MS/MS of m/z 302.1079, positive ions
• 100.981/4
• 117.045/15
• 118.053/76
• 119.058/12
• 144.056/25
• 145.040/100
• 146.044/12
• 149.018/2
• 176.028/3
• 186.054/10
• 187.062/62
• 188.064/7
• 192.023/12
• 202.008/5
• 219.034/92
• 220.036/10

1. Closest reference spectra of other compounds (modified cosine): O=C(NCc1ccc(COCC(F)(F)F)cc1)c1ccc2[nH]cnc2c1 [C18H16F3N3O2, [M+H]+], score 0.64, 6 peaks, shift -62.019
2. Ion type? [M+H]+
3. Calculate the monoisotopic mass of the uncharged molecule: 301.0997
4. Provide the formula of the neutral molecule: C14H15N5OS
5. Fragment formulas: 145.040 C8H5N2O+, 144.056 C8H6N3+, 118.053 C7H6N2+, 117.045 C7H5N2+
6. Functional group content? amide; benzene ring; imidazole
7. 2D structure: CC(C)(C)c1nsc(NC(=O)c2ccc3[nH]cnc3c2)n1
8. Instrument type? Bruker timsTOF Pro 2
9. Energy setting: 40 eV
